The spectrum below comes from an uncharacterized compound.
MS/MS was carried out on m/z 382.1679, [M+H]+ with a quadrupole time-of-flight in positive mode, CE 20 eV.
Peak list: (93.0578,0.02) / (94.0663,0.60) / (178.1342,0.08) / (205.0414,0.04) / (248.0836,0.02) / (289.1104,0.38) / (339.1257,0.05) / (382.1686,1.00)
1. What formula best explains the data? C20H20FN5O2
2. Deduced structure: O=C(c1nn(-c2ccc(F)cc2)cc1O)N1CCN(Cc2cccnc2)CC1
3. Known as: 1-(4-fluorophenyl)-3-{4-[(pyridin-3-yl)methyl]piperazine-1-carbonyl}-1H-pyrazol-4-ol
